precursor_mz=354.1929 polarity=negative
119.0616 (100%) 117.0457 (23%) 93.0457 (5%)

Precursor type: [M-H]-
Possible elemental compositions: C19H25N5O2 (-1.8 ppm), C13H30ClN5O4 (+4.3 ppm), C17H24F3N5 (+5.1 ppm); 31 CHNOPSFCl formulas within 10 ppm
Anyone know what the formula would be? C19H25N5O2
Rings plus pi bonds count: 10
Structural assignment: n1c(C)c(C2OCCC2CNC(=O)c2cncnc2C2CC2)c(C)n1C
What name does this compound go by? 4-cyclopropyl-N-{[(2S,3R)-2-(1,3,5-trimethyl-1H-pyrazol-4-yl)oxolan-3-yl]methyl}pyrimidine-5-carboxamide
Instrument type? Bruker timsTOF Pro 2
Collision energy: 40 eV
Collision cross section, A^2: 189.7
